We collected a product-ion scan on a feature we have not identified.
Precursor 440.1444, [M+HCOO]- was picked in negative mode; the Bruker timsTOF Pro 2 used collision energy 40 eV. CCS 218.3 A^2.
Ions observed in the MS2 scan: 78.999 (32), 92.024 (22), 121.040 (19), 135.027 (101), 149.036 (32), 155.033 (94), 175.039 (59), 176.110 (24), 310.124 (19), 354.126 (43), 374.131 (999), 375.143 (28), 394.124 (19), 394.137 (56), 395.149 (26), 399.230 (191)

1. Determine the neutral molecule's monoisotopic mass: 395.1457
2. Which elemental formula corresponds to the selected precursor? C20H21F3N3O5-
3. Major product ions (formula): 394.137 C19H19F3N3O3-, 374.131 C19H18F2N3O3-, 354.126 C19H17FN3O3-
4. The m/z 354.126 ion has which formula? C19H17FN3O3-
5. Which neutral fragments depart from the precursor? CH2O2 (formic acid from the adduct) to 394.137
6. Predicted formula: C19H20F3N3O3
7. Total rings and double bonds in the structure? 10
8. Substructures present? amide, aniline nitrogen, benzene ring, pyridine, morpholine, trifluoromethyl
9. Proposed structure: O=C(NCc1cccc(N2CCOCC2)n1)c1cccc(OCC(F)(F)F)c1
